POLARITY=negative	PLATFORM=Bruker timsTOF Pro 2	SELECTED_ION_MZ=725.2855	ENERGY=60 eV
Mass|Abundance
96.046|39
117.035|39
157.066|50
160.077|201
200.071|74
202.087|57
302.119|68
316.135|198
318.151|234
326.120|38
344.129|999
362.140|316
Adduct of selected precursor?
[2M-H]-
Molecular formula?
C22H21NO4
Peak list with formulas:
362.140 C22H20NO4-; 344.129 C22H18NO3-; 318.151 C21H20NO2-; 316.135 C21H18NO2-; 160.077 C10H10NO-
Structure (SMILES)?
c12ccccc1oc(C(C)NC(=O)CC1(C(=O)O)Cc3ccccc3C1)c2
